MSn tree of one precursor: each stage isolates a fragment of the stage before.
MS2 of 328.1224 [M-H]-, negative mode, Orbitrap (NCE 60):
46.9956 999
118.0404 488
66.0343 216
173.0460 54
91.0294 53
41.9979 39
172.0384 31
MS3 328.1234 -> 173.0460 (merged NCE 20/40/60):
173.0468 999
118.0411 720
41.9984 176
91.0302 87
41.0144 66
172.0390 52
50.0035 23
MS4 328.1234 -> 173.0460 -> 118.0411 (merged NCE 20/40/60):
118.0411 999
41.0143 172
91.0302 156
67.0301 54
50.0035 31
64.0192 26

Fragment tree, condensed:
C16H18N5OS- -(C8H13NS)-> C8H5N4O- -(C2HNO)-> C6H4N3-
Which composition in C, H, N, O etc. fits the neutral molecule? C16H19N5OS
Annotated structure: CSCCC(C(=O)NCc1nnc2ccccn12)n1cccc1
